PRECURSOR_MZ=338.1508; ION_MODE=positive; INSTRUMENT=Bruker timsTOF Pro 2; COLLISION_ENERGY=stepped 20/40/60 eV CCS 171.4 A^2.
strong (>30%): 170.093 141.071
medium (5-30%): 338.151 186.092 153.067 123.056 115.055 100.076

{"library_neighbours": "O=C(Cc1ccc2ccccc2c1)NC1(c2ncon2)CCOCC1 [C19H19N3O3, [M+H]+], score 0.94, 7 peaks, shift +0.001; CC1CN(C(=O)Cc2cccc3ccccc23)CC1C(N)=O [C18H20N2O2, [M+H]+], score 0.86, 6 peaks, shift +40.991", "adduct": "[M+H]+", "candidate_formulas": "C12H25ClN5O2P (+0.2 ppm), C19H19N3O3 (+2.6 ppm), C9H17F6N7 (-4.3 ppm), C14H20ClN7O (+5.2 ppm), C13H24ClN3O5 (+9.1 ppm); 49 CHNOPSFCl formulas within 10 ppm", "formula": "C19H19N3O3", "smiles": "O=C(Cc1cccc2ccccc12)NC1(c2ncon2)CCOCC1"}
